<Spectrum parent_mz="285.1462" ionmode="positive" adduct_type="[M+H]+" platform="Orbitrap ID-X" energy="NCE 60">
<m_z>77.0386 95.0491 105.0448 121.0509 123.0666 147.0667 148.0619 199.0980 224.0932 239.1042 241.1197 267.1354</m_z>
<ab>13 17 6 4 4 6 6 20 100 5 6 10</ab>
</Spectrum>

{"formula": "C14H16N6O", "groups": "alcohol; aniline nitrogen; benzene ring; pyrazole; pyrimidine", "smiles": "Cn1ncc2c(Nc3ccccc3)nc(NCCO)nc21"}
